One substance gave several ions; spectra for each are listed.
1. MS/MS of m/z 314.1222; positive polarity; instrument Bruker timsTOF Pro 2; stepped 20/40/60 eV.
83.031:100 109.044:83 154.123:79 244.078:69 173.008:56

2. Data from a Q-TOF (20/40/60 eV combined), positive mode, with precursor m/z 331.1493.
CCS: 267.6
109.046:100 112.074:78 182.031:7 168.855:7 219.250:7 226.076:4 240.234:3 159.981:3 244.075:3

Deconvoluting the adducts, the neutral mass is 313.1149 from 314.1222 as [M+H]+; 313.1155 from 331.1493 as [M+NH4]+.
What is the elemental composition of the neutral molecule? C15H20FNO3S. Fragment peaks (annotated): from the [M+NH4]+ precursor, 112.074 C6H10NO+; 109.046 C7H6F+. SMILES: C1(N(CC2CCOC2)S(=O)(=O)c2ccc(F)c(C)c2)CC1.
